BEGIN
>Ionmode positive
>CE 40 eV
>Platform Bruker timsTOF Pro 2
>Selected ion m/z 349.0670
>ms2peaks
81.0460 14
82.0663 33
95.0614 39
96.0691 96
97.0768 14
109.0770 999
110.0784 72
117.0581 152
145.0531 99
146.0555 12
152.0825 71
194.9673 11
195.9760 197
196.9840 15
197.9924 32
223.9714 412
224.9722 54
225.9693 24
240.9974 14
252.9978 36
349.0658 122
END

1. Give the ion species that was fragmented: [M+H]+
2. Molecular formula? C15H17BrN4O
3. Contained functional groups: amide; pyridine; imidazole; aryl bromide
4. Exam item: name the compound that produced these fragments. 5-bromo-2-cyclopropyl-N-[2-(1-methyl-1H-imidazol-5-yl)ethyl]pyridine-3-carboxamide
5. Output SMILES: Cn1cncc1CCNC(=O)c1cc(Br)cnc1C1CC1
